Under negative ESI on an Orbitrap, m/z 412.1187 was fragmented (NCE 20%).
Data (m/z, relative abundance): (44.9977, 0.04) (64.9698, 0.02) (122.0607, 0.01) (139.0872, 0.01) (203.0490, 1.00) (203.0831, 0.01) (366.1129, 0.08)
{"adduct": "[M+HCOO]-", "neutral_losses": "CH2O2 (formic acid from the adduct) to 366.1129", "formula": "C16H21N3O5S", "name": "N2-[(4-methoxyphenyl)methyl]-5,5-dioxo-5lambda6-thia-2-azaspiro[3.4]octane-2,8-dicarboxamide", "smiles": "COc1ccc(CNC(=O)N2CC3(C2)C(C(N)=O)CCS3(=O)=O)cc1"}
